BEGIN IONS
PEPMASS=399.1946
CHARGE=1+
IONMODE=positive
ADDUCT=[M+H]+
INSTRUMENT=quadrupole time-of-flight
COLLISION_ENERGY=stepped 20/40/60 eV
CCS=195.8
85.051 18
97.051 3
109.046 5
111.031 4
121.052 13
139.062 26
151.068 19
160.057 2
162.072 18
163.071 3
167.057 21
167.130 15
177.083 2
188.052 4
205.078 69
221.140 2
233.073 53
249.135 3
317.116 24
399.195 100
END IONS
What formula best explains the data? C20H23FN6O2
Substructures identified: amide, benzene ring, aryl fluoride
Structure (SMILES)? Cc1ccc(-c2noc(CCC(=O)Nc3ncn(C4CCCCC4)n3)n2)cc1F
